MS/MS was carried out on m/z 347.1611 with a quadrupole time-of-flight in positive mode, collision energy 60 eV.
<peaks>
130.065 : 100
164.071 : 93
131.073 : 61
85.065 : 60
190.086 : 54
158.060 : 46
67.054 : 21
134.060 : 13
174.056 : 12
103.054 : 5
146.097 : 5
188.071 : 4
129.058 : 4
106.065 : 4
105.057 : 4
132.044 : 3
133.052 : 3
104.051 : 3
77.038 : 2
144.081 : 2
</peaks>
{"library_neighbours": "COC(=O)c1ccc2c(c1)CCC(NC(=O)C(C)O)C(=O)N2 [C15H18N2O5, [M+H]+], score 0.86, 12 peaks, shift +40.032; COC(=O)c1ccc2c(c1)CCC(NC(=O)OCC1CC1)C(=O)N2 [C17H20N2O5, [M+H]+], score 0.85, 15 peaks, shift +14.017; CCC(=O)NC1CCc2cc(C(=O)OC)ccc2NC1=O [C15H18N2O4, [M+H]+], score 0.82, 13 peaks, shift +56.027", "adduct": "[M+H]+", "candidate_formulas": "C19H26N2S2 (+0.2 ppm), C18H22N2O5 (+2.7 ppm), C15H26N2O5S (-7.0 ppm), C16H21F3N2O3 (+9.8 ppm); 65 CHNOPSFCl formulas within 10 ppm", "formula": "C18H22N2O5", "precursor_ion": "C18H23N2O5+", "fragments": "190.086 C11H12NO2+; 164.071 C9H10NO2+; 131.073 C9H9N+; 130.065 C9H8N+; 85.065 C5H9O+", "groups": "ester, amide, lactam, methoxy, benzene ring", "smiles": "COC(=O)c1ccc2c(c1)CCC(NC(=O)C1CCCCO1)C(=O)N2", "name": "methyl 3-(oxane-2-amido)-2-oxo-2,3,4,5-tetrahydro-1H-1-benzazepine-7-carboxylate"}
